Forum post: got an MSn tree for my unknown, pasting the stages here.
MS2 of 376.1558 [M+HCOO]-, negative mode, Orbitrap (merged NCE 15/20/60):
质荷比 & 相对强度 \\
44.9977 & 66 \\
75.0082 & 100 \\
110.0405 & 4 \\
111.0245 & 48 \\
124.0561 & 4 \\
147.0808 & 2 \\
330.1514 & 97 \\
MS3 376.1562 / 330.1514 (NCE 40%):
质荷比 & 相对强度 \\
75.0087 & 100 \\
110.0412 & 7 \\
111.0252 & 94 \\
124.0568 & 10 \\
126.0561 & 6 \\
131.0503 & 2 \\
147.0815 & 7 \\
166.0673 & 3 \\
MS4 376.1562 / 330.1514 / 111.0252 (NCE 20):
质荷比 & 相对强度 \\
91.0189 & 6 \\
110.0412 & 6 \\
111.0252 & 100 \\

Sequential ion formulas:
C20H23FNO5-, minus CH2O2 gives C19H21FNO3-, minus C13H17NO2 gives C6H4FO-
Which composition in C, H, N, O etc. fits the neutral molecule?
C19H22FNO3
Annotation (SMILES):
CC(O)(CCc1ccccc1)CNC(=O)COc1ccc(F)cc1
